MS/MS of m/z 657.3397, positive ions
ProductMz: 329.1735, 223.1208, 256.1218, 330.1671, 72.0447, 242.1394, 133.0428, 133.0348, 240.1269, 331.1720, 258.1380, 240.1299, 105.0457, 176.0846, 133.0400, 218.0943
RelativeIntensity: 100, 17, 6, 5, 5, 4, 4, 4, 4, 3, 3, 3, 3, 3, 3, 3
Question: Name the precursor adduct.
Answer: [2M+H]+
Question: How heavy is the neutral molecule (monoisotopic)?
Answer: 328.1648
Question: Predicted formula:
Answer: C16H20N6O2
Question: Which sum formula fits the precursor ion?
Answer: C32H41N12O4+
Question: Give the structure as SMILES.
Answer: CCCc1n[nH]c(C2CN(C(=O)c3cc(C#N)cn3C)CCO2)n1
Question: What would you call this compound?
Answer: 1-methyl-5-[2-(3-propyl-1H-1,2,4-triazol-5-yl)morpholine-4-carbonyl]-1H-pyrrole-3-carbonitrile
Question: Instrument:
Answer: Bruker timsTOF Pro 2
Question: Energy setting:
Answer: stepped 20/40/60 eV
Question: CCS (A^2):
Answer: 240.3
